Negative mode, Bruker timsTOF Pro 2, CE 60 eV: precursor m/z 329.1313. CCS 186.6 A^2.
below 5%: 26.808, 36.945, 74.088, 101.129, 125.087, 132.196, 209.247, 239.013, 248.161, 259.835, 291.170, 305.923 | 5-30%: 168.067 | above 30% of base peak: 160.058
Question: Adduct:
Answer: [M-H]-
Question: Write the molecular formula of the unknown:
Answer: C18H19FN2O3
Question: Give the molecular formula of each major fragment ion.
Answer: 168.067 C8H10NO3-, 160.058 C10H7FN-
Question: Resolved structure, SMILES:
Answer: Cc1nc2cc(F)ccc2cc1C(=O)NC1CCC(C(=O)O)CC1
